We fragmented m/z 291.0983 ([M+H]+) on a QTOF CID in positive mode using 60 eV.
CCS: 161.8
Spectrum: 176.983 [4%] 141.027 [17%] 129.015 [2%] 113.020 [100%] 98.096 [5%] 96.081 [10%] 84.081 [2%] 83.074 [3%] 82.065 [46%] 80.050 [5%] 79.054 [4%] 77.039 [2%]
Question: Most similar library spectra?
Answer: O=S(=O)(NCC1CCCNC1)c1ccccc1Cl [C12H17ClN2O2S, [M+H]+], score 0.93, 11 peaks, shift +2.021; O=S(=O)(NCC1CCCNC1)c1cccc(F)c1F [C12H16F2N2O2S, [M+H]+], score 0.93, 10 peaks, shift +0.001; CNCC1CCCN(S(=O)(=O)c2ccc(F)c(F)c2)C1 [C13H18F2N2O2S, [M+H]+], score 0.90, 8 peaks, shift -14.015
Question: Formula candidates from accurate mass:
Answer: C15H18N2S2 (-0.4 ppm), C10H21F2O3PS (-2.4 ppm), C12H16F2N2O2S (+3.3 ppm), C14H23ClS2 (-6.7 ppm), C14H15ClN4O (-8.3 ppm); 45 CHNOPSFCl formulas within 10 ppm
Question: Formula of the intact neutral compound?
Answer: C12H16F2N2O2S
Question: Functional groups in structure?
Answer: secondary amine, sulfonamide, benzene ring, piperidine, aryl fluoride
Question: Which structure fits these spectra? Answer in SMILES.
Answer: O=S(=O)(NCC1CCCNC1)c1cc(F)ccc1F
